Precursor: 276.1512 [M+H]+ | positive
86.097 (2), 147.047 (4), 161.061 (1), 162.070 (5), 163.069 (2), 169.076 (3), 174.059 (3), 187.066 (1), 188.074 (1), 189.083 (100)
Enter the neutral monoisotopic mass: 275.1434. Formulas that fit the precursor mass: C17H22ClN (-0.6 ppm), C15H18FN3O (+1.9 ppm), C9H20F3N3O3 (-6.4 ppm), C10H18F5N3 (+6.7 ppm), C8H15F2N9 (+7.5 ppm); 12 CHNOPSFCl formulas within 10 ppm. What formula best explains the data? C15H18FN3O. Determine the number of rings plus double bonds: 8. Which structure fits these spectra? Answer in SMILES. CCN(C)C(=O)C(C)Nc1ccnc2cc(F)ccc12. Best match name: N-ethyl-2-[(7-fluoroquinolin-4-yl)amino]-N-methylpropanamide. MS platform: Bruker timsTOF Pro 2. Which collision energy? 40 eV. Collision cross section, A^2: 164.8.
